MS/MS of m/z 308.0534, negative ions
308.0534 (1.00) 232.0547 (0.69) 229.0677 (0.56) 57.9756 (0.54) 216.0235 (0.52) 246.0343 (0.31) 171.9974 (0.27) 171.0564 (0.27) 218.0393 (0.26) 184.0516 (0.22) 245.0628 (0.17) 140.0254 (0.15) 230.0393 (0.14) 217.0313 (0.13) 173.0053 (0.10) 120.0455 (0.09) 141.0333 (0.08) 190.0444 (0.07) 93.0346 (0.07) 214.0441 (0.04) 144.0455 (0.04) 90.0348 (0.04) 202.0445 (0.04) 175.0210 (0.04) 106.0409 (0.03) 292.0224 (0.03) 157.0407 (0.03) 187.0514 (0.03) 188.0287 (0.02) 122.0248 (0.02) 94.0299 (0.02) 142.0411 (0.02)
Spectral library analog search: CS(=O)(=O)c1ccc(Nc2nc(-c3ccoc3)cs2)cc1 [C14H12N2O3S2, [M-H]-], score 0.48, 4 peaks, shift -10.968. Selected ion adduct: [M-H]-. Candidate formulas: C7H14F3N3O5S (+0.2 ppm), C13H15N3O2S2 (+0.3 ppm), C11H17FNO4PS (+2.2 ppm); 35 CHNOPSFCl formulas within 5 ppm. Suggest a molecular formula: C13H15N3O2S2. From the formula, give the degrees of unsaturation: 8. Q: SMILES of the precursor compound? CSc1ncc(C)c(Nc2ccc(S(C)(=O)=O)cc2)n1. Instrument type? Orbitrap ID-X, MSn scans merged into one pseudo-MS2. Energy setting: NCE 20/40/45/60 merged.
